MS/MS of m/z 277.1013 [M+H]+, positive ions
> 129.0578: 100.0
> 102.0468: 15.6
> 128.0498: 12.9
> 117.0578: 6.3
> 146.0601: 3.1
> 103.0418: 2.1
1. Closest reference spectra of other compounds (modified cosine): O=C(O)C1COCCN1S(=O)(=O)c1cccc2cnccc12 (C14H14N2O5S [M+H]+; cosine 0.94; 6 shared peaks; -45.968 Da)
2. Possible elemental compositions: C14H13F5 (+1.0 ppm), C14H16N2O2S (+2.8 ppm), C11H15ClF2N4 (-4.7 ppm), C11H20N2O2S2 (-9.4 ppm); 36 CHNOPSFCl formulas within 10 ppm
3. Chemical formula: C14H16N2O2S
4. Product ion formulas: 129.0578 C9H7N+, 128.0498 C9H6N+
5. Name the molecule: N-(3-methylcyclobutyl)isoquinoline-8-sulfonamide
6. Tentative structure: CC1CC(NS(=O)(=O)c2cccc3ccncc23)C1
7. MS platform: Bruker timsTOF Pro 2
8. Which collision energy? 60 eV
9. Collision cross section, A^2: 164.9
